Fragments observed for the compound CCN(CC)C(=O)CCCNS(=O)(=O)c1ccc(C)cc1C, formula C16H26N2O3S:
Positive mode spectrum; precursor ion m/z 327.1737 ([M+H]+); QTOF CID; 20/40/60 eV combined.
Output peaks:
72.045	9
74.097	11
77.039	6
79.054	5
100.076	12
103.054	4
105.070	26
142.123	100
169.032	7
254.085	5
327.174	14
